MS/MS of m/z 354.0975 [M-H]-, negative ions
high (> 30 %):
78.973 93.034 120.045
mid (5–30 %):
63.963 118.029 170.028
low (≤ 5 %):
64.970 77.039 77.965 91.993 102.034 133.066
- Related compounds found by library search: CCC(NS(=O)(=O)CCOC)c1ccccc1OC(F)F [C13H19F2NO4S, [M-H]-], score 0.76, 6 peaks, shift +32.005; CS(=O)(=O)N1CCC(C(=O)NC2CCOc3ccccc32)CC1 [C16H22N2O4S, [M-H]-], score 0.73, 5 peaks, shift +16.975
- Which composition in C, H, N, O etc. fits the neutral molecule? C17H19F2NO3S
- Which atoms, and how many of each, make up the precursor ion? C17H18F2NO3S-
- Translate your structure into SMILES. CCC(NS(=O)(=O)Cc1ccccc1)c1ccccc1OC(F)F
- Instrument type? Bruker timsTOF Pro 2
- Which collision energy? 60 eV
- Collision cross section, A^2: 173.4
